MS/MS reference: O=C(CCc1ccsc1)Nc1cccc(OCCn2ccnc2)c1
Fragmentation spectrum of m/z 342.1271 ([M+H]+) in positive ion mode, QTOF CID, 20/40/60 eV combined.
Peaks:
> 30 %: [204.1139,342.1280]
5–30 %: [68.0373,91.0547,95.0608,96.0686,97.0110,111.0268,136.0762]
≤ 5 %: [69.0452,92.0499,93.0578,108.0814,118.0657,121.0110,324.1179]
